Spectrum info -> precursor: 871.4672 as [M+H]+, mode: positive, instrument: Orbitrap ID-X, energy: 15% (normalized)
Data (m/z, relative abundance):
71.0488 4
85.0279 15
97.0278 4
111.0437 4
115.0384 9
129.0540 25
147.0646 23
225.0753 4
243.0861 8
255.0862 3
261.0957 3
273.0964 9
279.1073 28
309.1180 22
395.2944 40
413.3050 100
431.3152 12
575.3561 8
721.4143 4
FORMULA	C44H70O17
NAME	PolyphyllinH
SMILES	CC1CCC2(OC1)OC1CC3C4CC=C5CC(OC6OC(CO)C(OC7OC(CO)C(O)C7O)C(O)C6OC6OC(C)C(O)C(O)C6O)CCC5(C)C4CCC3(C)C1(O)C2C
